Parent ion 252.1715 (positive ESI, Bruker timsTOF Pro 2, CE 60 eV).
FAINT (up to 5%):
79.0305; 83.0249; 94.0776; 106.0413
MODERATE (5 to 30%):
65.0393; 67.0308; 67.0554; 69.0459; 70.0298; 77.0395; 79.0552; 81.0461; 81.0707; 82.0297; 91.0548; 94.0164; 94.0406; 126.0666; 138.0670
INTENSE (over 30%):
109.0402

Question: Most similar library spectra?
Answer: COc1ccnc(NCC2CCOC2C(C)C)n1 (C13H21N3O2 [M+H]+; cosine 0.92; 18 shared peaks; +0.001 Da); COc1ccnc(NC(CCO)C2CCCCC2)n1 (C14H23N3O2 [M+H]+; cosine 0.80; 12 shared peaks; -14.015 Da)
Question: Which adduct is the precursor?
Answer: [M+H]+
Question: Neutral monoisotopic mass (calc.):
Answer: 251.1634
Question: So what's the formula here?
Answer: C13H21N3O2
Question: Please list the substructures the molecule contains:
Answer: alcohol, methoxy, pyrimidine
Question: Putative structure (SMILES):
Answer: COc1ccnc(NCC2(O)CCCC(C)C2)n1
